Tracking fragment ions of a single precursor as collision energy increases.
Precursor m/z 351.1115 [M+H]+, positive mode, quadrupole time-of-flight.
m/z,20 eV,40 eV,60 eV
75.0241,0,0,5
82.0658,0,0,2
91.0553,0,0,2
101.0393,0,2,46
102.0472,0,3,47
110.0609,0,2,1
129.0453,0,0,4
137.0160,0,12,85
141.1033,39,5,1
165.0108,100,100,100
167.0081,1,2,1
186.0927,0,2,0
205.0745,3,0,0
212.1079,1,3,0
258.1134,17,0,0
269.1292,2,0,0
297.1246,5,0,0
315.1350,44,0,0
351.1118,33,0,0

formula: C17H19ClN2O4
smiles: CNC(=O)C1CCC(C(=O)O)N(Cc2c(Cl)oc3ccccc23)C1
